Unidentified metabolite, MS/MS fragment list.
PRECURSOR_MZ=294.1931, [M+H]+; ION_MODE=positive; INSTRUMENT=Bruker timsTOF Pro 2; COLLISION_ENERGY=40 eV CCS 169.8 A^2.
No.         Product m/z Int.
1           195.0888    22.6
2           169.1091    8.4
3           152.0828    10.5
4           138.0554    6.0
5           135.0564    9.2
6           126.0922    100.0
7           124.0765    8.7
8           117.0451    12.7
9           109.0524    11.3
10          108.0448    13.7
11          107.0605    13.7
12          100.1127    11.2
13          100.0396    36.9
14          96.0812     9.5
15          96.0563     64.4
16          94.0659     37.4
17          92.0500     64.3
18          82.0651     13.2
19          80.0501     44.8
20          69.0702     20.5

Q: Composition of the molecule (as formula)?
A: C14H23N5O2
Q: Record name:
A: rac-(3R,4R)-N-cyclopentyl-3-methoxy-N-methyl-4-(1H-1,2,3-triazol-4-yl)pyrrolidine-1-carboxamide
Q: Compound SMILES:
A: COC1CN(C(=O)N(C)C2CCCC2)CC1c1c[nH]nn1
